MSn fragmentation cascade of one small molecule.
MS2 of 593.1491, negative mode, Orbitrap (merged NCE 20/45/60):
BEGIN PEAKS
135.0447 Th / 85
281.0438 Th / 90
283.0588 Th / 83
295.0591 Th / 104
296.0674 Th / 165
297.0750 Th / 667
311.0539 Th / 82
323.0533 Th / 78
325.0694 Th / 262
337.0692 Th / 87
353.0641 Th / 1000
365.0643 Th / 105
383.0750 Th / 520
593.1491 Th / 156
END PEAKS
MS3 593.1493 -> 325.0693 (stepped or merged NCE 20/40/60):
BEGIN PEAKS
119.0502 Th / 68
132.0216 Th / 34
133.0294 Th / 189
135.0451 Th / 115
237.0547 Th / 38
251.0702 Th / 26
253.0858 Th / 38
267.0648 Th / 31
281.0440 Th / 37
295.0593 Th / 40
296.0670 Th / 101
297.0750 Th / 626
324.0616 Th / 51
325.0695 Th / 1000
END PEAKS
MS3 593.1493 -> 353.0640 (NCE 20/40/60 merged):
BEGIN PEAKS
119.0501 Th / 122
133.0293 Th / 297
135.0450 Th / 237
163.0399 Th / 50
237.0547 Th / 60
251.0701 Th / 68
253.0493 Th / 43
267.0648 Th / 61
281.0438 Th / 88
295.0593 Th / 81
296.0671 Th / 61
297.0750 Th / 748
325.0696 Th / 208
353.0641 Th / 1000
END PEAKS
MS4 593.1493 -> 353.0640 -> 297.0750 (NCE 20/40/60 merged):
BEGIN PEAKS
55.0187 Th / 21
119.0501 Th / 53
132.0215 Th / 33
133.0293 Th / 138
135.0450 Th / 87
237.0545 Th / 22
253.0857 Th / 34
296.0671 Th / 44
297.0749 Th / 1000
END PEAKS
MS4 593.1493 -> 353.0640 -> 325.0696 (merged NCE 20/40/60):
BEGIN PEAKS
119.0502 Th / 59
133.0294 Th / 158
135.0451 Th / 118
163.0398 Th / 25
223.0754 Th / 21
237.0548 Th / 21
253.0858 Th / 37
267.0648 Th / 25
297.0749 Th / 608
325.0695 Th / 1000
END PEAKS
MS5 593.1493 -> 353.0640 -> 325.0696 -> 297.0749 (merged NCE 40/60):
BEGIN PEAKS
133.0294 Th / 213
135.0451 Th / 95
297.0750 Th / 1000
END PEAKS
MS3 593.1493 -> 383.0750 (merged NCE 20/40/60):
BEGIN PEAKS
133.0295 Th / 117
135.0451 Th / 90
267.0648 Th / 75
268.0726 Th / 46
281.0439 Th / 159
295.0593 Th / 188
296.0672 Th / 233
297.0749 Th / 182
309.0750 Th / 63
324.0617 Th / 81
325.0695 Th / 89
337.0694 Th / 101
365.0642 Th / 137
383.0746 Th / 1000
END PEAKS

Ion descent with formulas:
C27H29O15- -(C9H16O9)-> C18H13O6-
C27H29O15- -(C8H16O8)-> C19H13O7- -(C2O2)-> C17H13O5-
C27H29O15- -(C8H16O8)-> C19H13O7- -(CO)-> C18H13O6- -(CO)-> C17H13O5-
C27H29O15- -(C7H14O7)-> C20H15O8-
1. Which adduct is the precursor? [M-H]-
2. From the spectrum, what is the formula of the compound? C27H30O15
3. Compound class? Isoflavonoids / Isoflavonoid C-glycosides
4. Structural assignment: C1(O)C(O)C(CO)OC(c2c(O)c(C3OC(CO)C(O)C(O)C3O)c3occ(-c4ccc(O)cc4)c(=O)c3c2O)C1O
5. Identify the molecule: Paniculatin
6. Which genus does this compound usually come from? Murraya
